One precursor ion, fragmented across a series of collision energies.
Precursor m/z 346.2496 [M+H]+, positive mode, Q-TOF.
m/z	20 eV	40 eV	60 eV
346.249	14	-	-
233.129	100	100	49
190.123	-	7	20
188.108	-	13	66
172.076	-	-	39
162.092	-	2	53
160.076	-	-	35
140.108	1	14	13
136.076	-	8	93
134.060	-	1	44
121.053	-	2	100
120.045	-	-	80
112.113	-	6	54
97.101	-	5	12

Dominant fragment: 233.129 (C13H17N2O2+) at low energy, 121.053 (C7H7NO+) at high energy.
FRAGMENTS	233.129 C13H17N2O2+; 190.123 C12H16NO+; 188.108 C12H14NO+; 172.076 C11H10NO+; 162.092 C10H12NO+; 160.076 C10H10NO+; 140.108 C8H14NO+; 136.076 C8H10NO+
FORMULA	C20H31N3O2
SMILES	C1(C)CC(CC)N(C(=O)NCC2CCN(c3ccccc3OC)C2)C1
